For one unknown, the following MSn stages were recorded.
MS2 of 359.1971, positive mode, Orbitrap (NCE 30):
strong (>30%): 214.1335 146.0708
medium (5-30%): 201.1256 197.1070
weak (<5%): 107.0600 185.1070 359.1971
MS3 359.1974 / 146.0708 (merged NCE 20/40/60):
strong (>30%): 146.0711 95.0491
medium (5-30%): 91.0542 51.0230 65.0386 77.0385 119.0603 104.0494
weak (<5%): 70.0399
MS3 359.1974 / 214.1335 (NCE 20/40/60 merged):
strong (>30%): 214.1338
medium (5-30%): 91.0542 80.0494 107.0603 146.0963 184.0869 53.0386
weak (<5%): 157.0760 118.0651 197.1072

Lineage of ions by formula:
C21H23N6+, minus C13H15N3 gives C8H8N3+
C21H23N6+, minus C8H7N3 gives C13H16N3+
{"adduct": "[M+H]+", "formula": "C21H22N6", "smiles": "CCc1c(NCc2ncnn2-c2ccccc2)cnn1-c1ccccc1C"}
